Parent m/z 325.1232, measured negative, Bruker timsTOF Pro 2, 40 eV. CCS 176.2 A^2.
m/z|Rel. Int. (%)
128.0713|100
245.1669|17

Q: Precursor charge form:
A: [M-H]-
Q: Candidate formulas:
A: C15H22N2O4S (+1.4 ppm), C18H18F4O (+3.4 ppm), C13H27O5PS (-3.7 ppm), C16H23FN2S2 (+5.5 ppm), C13H21F3N2O2S (+8.9 ppm); 53 CHNOPSFCl formulas within 10 ppm
Q: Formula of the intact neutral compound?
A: C15H22N2O4S
Q: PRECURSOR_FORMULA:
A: C15H21N2O4S-
Q: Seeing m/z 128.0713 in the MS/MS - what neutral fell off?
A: C9H11NO2S
Q: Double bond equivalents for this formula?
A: 6
Q: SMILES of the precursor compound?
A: C1(C(=O)O)CCN(S(=O)(=O)NCc2cc(C)cc(C)c2)CC1
